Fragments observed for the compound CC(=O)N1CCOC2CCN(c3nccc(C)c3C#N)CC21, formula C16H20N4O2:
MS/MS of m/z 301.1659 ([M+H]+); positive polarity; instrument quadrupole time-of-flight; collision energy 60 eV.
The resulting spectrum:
{"mz": 90.034, "i": 27} <C6H4N+>
{"mz": 117.045, "i": 100} <C7H5N2+>
{"mz": 119.061, "i": 35} <C7H7N2+>
{"mz": 146.072, "i": 91} <C8H8N3+>
{"mz": 158.073, "i": 38} <C9H8N3+>
{"mz": 170.074, "i": 27}
{"mz": 183.081, "i": 24}
{"mz": 198.103, "i": 43} <C12H12N3+>
CCS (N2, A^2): 165.4
